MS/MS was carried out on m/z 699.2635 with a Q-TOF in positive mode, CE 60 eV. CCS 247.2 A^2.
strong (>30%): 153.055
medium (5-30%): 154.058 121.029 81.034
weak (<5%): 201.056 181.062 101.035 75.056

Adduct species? [2M+H]+. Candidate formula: C16H19N3O6. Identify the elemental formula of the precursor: C32H39N6O12+. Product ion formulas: 153.055 C8H9O3+, 121.029 C7H5O2+, 81.034 C5H5O+. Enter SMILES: COC(=O)c1cc(CNC(=O)CNC(=O)NCc2ccco2)oc1C. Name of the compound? methyl 5-{[2-({[(furan-2-yl)methyl]carbamoyl}amino)acetamido]methyl}-2-methylfuran-3-carboxylate.
